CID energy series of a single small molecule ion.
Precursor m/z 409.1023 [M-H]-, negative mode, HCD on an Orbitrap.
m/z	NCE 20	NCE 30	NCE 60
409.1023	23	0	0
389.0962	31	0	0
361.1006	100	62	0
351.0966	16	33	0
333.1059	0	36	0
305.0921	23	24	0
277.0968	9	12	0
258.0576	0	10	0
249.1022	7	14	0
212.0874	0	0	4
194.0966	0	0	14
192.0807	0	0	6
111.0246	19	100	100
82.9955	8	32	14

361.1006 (C21H17N2O2S-) is most intense at low collision energy but is overtaken by 111.0246 (C9H3-) at high collision energy.
{"formula": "C22H19FN2O3S", "smiles": "O=C(COc1ccccc1F)Nc1ccc2c(c1)CN(C(=O)c1cccs1)CC2"}
